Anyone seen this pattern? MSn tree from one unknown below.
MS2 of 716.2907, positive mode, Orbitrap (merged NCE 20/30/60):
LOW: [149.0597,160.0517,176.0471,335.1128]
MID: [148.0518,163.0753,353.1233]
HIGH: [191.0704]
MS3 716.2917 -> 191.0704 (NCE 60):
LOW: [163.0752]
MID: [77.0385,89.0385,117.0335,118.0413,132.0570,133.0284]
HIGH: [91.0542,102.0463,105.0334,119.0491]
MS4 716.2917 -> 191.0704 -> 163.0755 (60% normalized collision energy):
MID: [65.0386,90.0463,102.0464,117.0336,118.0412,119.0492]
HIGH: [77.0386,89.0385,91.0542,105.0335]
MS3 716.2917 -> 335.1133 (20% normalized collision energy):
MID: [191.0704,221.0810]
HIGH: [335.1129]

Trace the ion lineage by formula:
C36H46NO14+ -(C25H35NO11)-> C11H11O3+ -(CO)-> C10H11O2+
C36H46NO14+ -(C19H27NO7)-> C17H19O7+
Question: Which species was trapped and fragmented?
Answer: [M+NH4]+
Question: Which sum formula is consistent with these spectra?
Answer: C36H42O14
Question: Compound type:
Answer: Diarylheptanoids / Linear diarylheptanoids
Question: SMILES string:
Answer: COc1ccc(C=CC(=O)OCC2OC(OC(CCc3ccc(O)c(O)c3)CC(=O)CCc3ccc(O)c(O)c3)C(O)C(O)C2O)cc1OC
